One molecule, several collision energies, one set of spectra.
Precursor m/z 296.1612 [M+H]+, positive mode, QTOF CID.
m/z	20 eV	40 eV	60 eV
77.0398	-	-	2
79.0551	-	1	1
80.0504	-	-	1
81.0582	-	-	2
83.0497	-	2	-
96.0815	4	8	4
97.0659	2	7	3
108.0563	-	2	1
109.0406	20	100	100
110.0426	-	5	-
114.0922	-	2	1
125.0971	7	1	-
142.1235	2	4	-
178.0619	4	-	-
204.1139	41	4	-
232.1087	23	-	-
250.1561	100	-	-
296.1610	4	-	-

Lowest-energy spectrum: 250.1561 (C13H20N3O2+) on top. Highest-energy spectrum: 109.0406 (C5H5N2O+) on top.
1. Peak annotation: 250.1561 C13H20N3O2+, 232.1087 C12H14N3O2+, 204.1139 C11H14N3O+, 109.0406 C5H5N2O+
2. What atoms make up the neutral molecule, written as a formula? C14H21N3O4
3. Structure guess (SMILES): c1(C(=O)NC2(C(=O)O)CC(OCC)C2(C)C)cc(C)[nH]n1
